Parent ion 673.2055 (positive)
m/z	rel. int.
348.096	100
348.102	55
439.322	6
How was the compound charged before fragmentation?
[2M+Na]+
Neutral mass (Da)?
325.1096
What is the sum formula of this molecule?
C14H19N3O4S
MS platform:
Bruker timsTOF Pro 2
Energy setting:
20 eV
Collision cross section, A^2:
239.6
